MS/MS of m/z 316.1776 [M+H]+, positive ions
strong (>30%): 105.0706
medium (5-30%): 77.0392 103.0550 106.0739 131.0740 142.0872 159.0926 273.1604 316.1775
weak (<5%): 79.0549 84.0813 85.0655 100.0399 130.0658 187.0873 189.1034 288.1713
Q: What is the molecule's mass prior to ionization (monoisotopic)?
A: 315.1695
Q: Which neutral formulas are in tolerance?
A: C13H22FN5O3 (-1.1 ppm), C16H21N5O2 (+2.5 ppm), C9H26FN7S2 (+8.9 ppm); 23 CHNOPSFCl formulas within 10 ppm
Q: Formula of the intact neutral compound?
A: C16H21N5O2
Q: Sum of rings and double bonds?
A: 9
Q: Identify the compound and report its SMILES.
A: c1cccc(Cc2nnn(CC(=O)NCC3CCCO3)n2)c1C
Q: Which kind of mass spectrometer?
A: Bruker timsTOF Pro 2
Q: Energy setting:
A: stepped 20/40/60 eV
Q: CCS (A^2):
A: 180.0
